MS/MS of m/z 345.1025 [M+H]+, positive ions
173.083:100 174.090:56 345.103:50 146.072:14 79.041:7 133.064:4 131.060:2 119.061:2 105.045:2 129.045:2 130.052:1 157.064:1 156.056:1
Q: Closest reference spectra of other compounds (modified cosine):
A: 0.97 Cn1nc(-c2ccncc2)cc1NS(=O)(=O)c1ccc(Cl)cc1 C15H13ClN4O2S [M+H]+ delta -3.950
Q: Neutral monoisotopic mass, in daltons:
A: 344.0943
Q: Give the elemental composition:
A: C16H16N4O3S
Q: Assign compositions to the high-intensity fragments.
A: 173.083 C9H9N4+, 146.072 C8H8N3+, 79.041 C5H5N+
Q: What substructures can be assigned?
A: methoxy, sulfonamide, benzene ring, pyridine, pyrazole
Q: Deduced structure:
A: O=S(=O)(Nc1cc(-c2ccncc2)nn1C)c1ccccc1OC
Q: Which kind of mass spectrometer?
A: Bruker timsTOF Pro 2
Q: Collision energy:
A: stepped 20/40/60 eV
Q: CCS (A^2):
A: 184.2
